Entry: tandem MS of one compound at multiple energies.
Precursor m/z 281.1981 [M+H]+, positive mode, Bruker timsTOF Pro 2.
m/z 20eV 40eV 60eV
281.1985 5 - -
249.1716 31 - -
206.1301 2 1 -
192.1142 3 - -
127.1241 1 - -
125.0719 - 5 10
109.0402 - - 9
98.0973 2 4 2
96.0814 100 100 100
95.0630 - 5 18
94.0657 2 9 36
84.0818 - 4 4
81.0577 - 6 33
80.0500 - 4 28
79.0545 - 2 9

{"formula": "C14H24N4O2", "smiles": "COC(C(=O)N(C)C1CCN(C)CC1)c1cnn(C)c1"}
